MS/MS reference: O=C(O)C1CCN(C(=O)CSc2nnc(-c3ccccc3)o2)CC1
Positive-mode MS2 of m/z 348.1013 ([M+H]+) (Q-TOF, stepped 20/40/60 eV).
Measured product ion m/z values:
strong (>30%): 77.0387 82.0651 105.0337 130.0866 159.0559 219.0231 348.1020
medium (5-30%): 103.0542 112.0763 128.0710 145.0400 202.0537
